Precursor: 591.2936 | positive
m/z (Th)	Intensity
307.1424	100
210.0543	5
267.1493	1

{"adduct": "[2M+Na]+", "formula": "C17H20N2O2", "fragments": "307.1424 C17H20N2NaO2+, 210.0543 C13H8NO2+", "smiles": "c12cccc(C(=O)N3CCCCC3CO)c1nc(C)cc2", "instrument": "Bruker timsTOF Pro 2", "collision_energy": "40 eV", "ccs": "235.6"}
